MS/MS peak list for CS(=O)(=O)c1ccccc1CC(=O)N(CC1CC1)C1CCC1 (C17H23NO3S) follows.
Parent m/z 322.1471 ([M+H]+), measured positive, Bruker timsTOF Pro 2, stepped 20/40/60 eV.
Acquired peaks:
77.040 <3%> C6H5+
107.050 <12%> C7H7O+
126.129 <6%> C8H16N+
137.007 <3%> C7H5OS+
169.033 <100%> C8H9O2S+
197.028 <29%> C9H9O3S+
268.101 <38%> C13H18NO3S+
322.148 <57%> C17H24NO3S+
